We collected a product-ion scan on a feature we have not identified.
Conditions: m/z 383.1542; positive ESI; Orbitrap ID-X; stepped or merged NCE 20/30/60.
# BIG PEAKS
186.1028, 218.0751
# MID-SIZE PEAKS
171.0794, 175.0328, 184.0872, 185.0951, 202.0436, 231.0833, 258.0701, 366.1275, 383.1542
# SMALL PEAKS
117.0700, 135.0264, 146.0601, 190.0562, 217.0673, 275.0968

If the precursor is [M+H]+, then M = 383.1542 - 1.0073 = 382.1469 Da.
formula_candidates=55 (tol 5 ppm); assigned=C20H22N4O2S; error=+1.5 ppm; rdbe=12
The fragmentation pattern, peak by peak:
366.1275 C20H20N3O2S+, loss of ammonia (H3N)
258.0701 C13H12N3OS+, loss of C7H11NO
218.0751 C11H12N3S+, loss of C9H11NO2
186.1028 C11H12N3+, loss of C9H11NO2S
184.0872 C11H10N3+, loss of C9H13NO2S
The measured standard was A2ti-1 (C20H22N4O2S), SMILES CCc1ccccc1-n1c(COc2ccccc2C)nnc1SCC(N)=O.
